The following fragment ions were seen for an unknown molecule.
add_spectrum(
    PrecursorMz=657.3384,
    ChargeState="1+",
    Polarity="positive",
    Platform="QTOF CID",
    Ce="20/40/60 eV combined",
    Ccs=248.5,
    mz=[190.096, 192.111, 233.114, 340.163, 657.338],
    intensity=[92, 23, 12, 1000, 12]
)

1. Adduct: [2M+Na]+
2. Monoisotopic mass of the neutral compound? 317.1739
3. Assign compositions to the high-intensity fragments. 340.163 C17H23N3NaO3+; 190.096 C8H13N3NaO+
4. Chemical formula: C17H23N3O3
5. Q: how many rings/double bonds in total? 8
6. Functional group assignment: amide; urea; benzene ring; piperidine
7. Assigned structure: Cc1ccc(OCC(=O)N2CCCC(N3CCNC3=O)C2)cc1
